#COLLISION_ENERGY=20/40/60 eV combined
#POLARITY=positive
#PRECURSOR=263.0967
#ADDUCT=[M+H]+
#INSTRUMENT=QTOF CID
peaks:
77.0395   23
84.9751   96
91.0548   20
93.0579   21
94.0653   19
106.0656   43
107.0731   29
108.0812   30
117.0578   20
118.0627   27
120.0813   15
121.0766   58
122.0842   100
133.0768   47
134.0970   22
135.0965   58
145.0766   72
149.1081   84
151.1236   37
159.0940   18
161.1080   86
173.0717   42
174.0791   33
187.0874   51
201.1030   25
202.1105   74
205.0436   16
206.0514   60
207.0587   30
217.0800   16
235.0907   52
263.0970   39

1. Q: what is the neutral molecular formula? C12H14N4OS
2. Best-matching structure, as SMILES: CCNc1cc(C)ccc1NC(=O)c1csnn1
